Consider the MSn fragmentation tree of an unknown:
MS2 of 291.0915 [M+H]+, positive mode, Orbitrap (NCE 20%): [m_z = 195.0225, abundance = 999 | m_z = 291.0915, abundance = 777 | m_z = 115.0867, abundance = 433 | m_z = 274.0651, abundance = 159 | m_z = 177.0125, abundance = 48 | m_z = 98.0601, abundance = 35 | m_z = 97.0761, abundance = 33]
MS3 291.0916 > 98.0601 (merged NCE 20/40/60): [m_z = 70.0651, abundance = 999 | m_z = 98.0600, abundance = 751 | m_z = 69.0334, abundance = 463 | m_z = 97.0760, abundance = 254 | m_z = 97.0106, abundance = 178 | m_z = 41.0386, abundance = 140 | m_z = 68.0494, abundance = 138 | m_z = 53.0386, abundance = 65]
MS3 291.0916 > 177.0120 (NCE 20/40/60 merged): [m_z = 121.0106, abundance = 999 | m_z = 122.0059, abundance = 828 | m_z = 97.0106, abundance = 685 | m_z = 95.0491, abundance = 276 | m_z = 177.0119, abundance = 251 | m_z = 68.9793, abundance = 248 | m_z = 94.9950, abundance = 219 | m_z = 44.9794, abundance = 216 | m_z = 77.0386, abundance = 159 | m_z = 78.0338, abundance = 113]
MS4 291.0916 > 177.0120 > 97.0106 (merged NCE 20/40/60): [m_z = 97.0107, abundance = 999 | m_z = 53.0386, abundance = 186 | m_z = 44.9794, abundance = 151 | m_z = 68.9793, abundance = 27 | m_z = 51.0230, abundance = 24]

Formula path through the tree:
C13H15N4O2S+ -(C8H7N3OS)-> C5H8NO+
C13H15N4O2S+ -(C5H10N2O)-> C8H5N2OS+
- Suggest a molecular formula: C13H14N4O2S
- Deduced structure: NC(=O)C1CCN(C(=O)c2cc(-c3cccs3)[nH]n2)C1
